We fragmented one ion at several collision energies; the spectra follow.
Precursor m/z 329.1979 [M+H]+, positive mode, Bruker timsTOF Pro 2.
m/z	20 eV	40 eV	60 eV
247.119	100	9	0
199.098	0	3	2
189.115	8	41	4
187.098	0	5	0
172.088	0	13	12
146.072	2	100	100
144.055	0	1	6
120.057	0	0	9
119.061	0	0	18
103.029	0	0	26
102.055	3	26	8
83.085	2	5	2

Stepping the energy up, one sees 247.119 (C12H15N4O2+) lose its lead to 146.072 (C8H8N3+).
{"fragments": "247.119 C12H15N4O2+, 189.115 C10H13N4+, 172.088 C10H10N3+, 146.072 C8H8N3+, 119.061 C7H7N2+, 103.029 C6H3N2+, 102.055 C4H8NO2+", "formula": "C18H24N4O2", "smiles": "N#Cc1ccc(N2CCN(C(=O)COC3CCCCC3)CC2)nc1", "name": "6-{4-[2-(cyclohexyloxy)acetyl]piperazin-1-yl}pyridine-3-carbonitrile"}
